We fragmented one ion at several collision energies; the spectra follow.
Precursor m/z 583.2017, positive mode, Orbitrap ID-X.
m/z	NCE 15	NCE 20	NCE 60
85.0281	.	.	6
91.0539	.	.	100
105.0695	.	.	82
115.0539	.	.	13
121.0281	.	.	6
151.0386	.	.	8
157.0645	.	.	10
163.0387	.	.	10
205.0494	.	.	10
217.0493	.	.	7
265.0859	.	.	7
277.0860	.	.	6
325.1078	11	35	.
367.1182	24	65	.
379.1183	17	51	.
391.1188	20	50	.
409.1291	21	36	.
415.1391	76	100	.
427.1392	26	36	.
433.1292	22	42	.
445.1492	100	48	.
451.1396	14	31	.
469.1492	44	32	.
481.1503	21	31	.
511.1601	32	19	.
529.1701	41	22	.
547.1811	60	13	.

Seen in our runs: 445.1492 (C23H25O9+) tops the low-energy scan, 91.0539 (C7H7+) tops the high-energy scan.
Precursor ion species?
[M+H]+
Determine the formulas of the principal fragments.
547.1811 C27H31O12+, 529.1701 C27H29O11+, 511.1601 C27H27O10+, 469.1492 C25H25O9+, 445.1492 C23H25O9+, 427.1392 C23H23O8+, 415.1391 C22H23O8+, 409.1291 C23H21O7+
Formula:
C27H34O14
Based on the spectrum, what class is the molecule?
Chalcones and dihydrochalcones
Structure, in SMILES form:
OCC1OC(c2c(O)c(C(=O)CCc3ccccc3)c(O)c(C3OC(CO)C(O)C(O)C3O)c2O)C(O)C(O)C1O
